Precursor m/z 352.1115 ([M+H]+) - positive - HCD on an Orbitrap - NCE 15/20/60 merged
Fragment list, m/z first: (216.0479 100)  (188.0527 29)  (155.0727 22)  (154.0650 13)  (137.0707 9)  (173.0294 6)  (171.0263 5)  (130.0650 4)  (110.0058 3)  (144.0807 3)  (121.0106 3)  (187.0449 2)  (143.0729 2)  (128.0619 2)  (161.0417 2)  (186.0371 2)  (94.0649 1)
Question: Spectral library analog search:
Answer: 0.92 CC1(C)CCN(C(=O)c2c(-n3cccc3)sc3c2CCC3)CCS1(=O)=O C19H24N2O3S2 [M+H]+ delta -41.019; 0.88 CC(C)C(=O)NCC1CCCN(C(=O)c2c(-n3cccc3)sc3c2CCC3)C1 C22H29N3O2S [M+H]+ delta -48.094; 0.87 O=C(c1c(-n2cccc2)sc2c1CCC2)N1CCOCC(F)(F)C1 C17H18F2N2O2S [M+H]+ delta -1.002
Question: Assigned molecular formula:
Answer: C19H17N3O2S
Question: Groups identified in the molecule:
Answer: amide; benzene ring; thiophene
Question: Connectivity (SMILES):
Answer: NC(=O)c1cccc(NC(=O)c2c(-n3cccc3)sc3c2CCC3)c1
